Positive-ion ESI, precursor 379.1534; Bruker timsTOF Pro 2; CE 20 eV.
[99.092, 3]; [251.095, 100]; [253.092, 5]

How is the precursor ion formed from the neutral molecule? [M+H]+. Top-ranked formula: C18H23ClN4O3. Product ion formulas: 251.095 C13H16ClN2O+. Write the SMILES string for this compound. COC(C)c1noc(CN2CCN(C(=O)Cc3ccccc3Cl)CC2)n1.
